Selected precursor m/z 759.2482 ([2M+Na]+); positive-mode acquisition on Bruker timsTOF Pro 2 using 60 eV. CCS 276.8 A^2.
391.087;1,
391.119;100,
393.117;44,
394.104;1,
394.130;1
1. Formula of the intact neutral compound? C21H21ClN2O2
2. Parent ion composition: C42H42Cl2N4NaO4+
